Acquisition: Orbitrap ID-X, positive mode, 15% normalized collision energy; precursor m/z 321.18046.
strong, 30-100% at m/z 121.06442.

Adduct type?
[M+H]+
Give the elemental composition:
C17H24N2O4
Main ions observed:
121.06442 C8H9O+
Unsaturation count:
7
Structure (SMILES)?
COc1ccc(COCC(=O)N2CCCC2C(=O)N(C)C)cc1
